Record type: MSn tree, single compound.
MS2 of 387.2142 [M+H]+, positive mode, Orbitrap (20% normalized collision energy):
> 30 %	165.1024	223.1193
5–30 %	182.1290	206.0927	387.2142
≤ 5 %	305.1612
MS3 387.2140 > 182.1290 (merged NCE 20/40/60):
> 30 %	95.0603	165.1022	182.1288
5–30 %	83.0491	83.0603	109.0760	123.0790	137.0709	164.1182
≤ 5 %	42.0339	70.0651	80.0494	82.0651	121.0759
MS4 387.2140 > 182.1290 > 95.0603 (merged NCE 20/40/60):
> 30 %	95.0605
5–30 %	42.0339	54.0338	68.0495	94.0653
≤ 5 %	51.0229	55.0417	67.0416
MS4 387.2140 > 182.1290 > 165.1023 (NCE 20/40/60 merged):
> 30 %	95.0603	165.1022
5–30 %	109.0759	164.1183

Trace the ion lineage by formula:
C19H27N6O3+ -(C10H11N3O2)-> C9H16N3O+ -(C4H9NO)-> C5H7N2+
C19H27N6O3+ -(C10H11N3O2)-> C9H16N3O+ -(H3N)-> C9H13N2O+
Assigned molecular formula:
C19H26N6O3
Please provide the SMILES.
n1(C)cc(C2OCCCC2NC(=O)Nc2ccc(N3CCOCC3)nc2)cn1
